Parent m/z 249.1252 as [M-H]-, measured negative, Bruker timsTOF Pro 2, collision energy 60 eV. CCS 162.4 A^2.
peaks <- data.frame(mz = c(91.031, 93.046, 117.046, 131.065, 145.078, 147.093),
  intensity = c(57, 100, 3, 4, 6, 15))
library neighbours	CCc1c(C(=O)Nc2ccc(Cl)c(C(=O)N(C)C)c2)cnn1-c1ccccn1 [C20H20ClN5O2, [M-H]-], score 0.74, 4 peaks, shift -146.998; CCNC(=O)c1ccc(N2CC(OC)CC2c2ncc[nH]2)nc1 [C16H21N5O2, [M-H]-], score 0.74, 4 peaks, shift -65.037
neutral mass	250.1317
candidate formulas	C13H18N2O3 (+2.9 ppm), C11H23O4P (-3.7 ppm), C11H20F2N2S (+3.8 ppm), C11H15FN6 (-7.0 ppm), C7H19N6O2P (+7.1 ppm); 10 CHNOPSFCl formulas within 10 ppm
formula	C13H18N2O3
fragments	147.093 C9H11N2-, 145.078 C9H9N2-, 117.046 C7H5N2-, 93.046 C5H5N2-, 91.031 C5H3N2-
groups	carboxylic acid, alcohol, pyridine
smiles	O=C(O)c1cccc(NCC2(CCO)CCC2)n1
name	6-({[1-(2-hydroxyethyl)cyclobutyl]methyl}amino)pyridine-2-carboxylic acid
